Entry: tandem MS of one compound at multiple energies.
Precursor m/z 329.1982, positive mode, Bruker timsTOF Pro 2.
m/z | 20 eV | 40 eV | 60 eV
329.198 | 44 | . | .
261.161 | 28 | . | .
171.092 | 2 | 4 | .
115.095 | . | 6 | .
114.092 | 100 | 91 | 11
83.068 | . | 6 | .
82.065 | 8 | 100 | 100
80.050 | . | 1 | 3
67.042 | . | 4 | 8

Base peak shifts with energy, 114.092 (C6H12NO+) first, then 82.065 (C5H8N+) at the top of the ramp.
1. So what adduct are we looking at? [M+H]+
2. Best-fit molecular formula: C18H24N4O2
3. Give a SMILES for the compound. COC1CC(C(=O)NCc2ccc(Cn3cccn3)cc2)N(C)C1
4. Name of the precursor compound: (2S,4S)-4-methoxy-1-methyl-N-({4-[(1H-pyrazol-1-yl)methyl]phenyl}methyl)pyrrolidine-2-carboxamide
